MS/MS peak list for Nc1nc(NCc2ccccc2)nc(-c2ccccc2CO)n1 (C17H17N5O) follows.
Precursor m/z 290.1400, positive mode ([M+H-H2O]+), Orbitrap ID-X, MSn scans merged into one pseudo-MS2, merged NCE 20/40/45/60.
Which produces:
dominant: 65.039, 91.054, 290.141. intermediate: 89.039, 116.049, 133.076. minor: 51.023, 63.023, 158.071.
